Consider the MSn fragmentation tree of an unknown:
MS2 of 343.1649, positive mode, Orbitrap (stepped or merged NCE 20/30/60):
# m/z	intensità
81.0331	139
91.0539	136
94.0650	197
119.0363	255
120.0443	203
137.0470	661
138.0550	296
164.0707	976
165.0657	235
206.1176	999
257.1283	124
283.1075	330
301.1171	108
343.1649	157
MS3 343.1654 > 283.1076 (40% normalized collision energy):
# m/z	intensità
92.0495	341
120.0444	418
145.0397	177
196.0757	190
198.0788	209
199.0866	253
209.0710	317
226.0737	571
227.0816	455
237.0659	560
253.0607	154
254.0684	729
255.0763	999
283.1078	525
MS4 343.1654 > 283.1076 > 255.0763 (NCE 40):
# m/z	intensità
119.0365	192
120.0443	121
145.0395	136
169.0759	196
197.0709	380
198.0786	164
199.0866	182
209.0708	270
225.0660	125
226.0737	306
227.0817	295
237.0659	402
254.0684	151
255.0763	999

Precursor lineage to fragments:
C19H23N2O4+ -(C3H8O)-> C16H15N2O3+ -(C2H4)-> C14H11N2O3+
What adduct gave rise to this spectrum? [M+H]+
Neutral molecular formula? C19H22N2O4
Structure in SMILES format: CCOc1cc(C=NNc2ccccc2C(=O)O)ccc1OC(C)C
